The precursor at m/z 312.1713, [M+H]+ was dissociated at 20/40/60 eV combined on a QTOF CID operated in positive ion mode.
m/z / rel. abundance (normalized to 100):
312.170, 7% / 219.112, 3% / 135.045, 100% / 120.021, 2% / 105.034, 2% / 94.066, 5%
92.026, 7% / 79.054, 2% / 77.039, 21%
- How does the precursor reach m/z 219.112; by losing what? C6H7N
- Characteristic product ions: 135.045 = methylenedioxybenzyl or methoxybenzoyl; 77.039 = phenyl
- Composition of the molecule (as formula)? C18H21N3O2
- Anyone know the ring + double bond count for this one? 10
- Enter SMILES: COc1ccccc1C(=O)N1CCN(Cc2cccnc2)CC1
